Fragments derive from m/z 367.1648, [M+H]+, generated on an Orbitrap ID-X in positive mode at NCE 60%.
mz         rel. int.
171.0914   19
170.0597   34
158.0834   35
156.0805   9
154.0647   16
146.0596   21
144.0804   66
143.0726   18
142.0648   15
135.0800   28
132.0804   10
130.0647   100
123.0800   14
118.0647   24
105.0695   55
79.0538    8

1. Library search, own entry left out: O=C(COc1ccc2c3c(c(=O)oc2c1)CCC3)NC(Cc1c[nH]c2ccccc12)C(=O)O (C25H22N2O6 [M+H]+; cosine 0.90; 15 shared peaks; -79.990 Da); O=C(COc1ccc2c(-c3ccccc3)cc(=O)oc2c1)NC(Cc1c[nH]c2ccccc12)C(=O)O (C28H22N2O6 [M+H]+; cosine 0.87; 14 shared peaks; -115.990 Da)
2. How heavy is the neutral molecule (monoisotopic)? 366.1580
3. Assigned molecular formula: C21H22N2O4
4. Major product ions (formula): 170.0597 C11H8NO+; 158.0834 C10H10N2+; 146.0596 C9H8NO+; 144.0804 C10H10N+; 135.0800 C9H11O+; 130.0647 C9H8N+; 118.0647 C8H8N+; 105.0695 C8H9+
5. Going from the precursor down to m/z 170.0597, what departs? C10H15NO3
6. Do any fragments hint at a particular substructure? 130.0647 = indolylmethyl (quinolinium)
7. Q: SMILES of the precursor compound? Cc1ccc(C)c(OCC(=O)NC(Cc2c[nH]c3ccccc23)C(=O)O)c1
